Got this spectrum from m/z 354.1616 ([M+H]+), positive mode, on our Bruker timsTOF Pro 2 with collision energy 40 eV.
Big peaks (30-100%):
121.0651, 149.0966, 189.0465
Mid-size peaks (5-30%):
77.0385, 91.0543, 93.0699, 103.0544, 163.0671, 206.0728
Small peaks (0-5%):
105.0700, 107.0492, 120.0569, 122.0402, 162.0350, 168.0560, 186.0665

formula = C20H20FN3O2
groups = amide, benzene ring, pyrazole, aryl fluoride
smiles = c1ccc(F)c(-c2n[nH]cc2C(=O)NC(C)c2cccc(OCC)c2)c1
